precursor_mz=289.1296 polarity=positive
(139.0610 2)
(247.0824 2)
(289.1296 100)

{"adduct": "[M+H]+", "formula": "C14H16N4O3", "smiles": "CC1CN(C(=O)c2cnnn2C)c2cc(OC)ccc2O1", "instrument": "Orbitrap ID-X", "collision_energy": "NCE 20%"}
